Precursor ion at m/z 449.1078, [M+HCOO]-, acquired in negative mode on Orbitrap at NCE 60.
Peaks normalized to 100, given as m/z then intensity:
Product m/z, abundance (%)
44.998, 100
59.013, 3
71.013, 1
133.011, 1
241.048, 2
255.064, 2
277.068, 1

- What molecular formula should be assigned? C21H21FO5S
- Based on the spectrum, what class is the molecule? Organic oxygen compounds > Organooxygen compounds > Carbohydrates and carbohydrate conjugates
- Compound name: Ipragliflozin
- Structure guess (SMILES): OC1C(CO)OC(c2ccc(F)c(Cc3cc4ccccc4s3)c2)C(O)C1O
